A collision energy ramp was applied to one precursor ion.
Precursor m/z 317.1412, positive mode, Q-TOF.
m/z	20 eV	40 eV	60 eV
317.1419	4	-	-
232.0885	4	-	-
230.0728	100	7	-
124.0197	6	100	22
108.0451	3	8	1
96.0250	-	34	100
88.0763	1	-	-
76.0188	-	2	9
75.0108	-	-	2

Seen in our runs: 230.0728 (C12H9FN3O+) tops the low-energy scan, 96.0250 (C5H3FN+) tops the high-energy scan.
Precursor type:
[M+H]+
Label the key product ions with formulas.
230.0728 C12H9FN3O+; 124.0197 C6H3FNO+; 96.0250 C5H3FN+
Which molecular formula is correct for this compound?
C16H17FN4O2
Compound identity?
5-fluoro-N-{5-[(morpholin-4-yl)methyl]pyridin-2-yl}pyridine-3-carboxamide
Elucidated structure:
O=C(Nc1ccc(CN2CCOCC2)cn1)c1cncc(F)c1
